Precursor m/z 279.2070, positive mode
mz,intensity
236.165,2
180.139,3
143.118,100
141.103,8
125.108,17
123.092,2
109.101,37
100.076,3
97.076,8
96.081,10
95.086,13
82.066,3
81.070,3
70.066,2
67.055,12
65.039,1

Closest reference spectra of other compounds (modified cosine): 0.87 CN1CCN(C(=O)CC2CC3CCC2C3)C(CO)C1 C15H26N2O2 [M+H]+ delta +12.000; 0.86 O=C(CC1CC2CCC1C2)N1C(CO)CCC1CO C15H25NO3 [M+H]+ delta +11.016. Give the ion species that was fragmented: [M+H]+. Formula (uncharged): C16H26N2O2. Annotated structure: O=C(CC1CC2CCC1C2)N1CCN2CC(O)CC2C1. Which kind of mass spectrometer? Bruker timsTOF Pro 2. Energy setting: 40 eV. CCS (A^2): 176.1.
